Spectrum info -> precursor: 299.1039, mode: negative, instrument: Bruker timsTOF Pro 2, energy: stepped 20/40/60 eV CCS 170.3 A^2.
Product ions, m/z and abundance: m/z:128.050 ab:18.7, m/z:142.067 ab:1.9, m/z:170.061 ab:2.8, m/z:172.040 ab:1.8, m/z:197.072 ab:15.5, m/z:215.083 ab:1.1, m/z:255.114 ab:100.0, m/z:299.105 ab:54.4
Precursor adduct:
[M-H-H2O]-
What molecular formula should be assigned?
C16H18N2O5
Canonical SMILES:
CC(=O)N1c2ccccc2CC1C(=O)N1CCOC(C(=O)O)C1
